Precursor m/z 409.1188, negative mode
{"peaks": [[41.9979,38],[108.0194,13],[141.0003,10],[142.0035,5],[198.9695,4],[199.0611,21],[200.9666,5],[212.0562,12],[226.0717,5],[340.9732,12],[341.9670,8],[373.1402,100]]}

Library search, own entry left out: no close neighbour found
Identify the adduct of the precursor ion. [M+Cl]-
Formulas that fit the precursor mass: C15H29F2O4PS (+0.5 ppm), C20H18N6O2 (+0.7 ppm), C16H23FN2O7 (+1.3 ppm), C13H28Cl2N4O4 (+1.7 ppm), C19H22F4O3 (-3.0 ppm); 53 CHNOPSFCl formulas within 5 ppm
Neutral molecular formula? C20H18N6O2
Which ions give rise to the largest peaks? 373.1402 C20H17N6O2-, 41.9979 CNO-
Annotated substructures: amide; benzene ring; pyridine; imidazole
Output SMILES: Cc1ccc(C)c(NC(=O)Cn2cnc(-c3noc(-c4ccncc4)n3)c2)c1
Which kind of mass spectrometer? Orbitrap ID-X
CE: NCE 15/20/60 merged
